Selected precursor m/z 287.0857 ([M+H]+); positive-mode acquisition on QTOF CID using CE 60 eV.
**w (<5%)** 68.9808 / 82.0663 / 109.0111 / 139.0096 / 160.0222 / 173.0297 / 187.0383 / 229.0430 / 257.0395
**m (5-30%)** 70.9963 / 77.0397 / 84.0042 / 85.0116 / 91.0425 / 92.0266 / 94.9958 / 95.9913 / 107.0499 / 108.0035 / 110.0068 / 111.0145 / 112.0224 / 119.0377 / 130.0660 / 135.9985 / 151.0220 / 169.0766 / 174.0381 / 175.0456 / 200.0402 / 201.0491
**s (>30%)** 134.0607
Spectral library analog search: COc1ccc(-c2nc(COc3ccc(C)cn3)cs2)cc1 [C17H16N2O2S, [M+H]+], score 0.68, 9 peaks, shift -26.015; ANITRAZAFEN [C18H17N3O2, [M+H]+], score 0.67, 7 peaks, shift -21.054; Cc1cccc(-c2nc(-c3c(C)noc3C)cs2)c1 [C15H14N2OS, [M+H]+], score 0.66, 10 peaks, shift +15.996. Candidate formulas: C10H17F3N2S2 (-0.4 ppm), C10H17F2O5P (+0.9 ppm), C15H14N2O2S (+2.9 ppm); 43 CHNOPSFCl formulas within 10 ppm. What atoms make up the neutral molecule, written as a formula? C15H14N2O2S. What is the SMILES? COc1cccc(-c2nc(-c3c(C)noc3C)cs2)c1.
